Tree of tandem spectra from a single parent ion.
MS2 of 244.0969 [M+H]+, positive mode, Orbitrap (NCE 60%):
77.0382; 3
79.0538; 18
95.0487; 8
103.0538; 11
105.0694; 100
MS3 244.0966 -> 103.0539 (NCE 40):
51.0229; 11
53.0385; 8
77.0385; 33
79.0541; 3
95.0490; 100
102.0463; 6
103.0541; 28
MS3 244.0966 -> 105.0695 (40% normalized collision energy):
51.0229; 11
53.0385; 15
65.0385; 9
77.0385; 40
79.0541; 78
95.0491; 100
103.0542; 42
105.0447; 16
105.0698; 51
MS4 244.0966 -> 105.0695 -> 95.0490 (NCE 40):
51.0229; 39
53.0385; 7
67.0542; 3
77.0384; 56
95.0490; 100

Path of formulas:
C14H14NO3+ -(C6H7NO3)-> C8H7+
C14H14NO3+ -(C6H5NO3)-> C8H9+
Q: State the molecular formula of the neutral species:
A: C14H13NO3
Q: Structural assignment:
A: Cc1cccc(Cn2cccc(C(=O)O)c2=O)c1
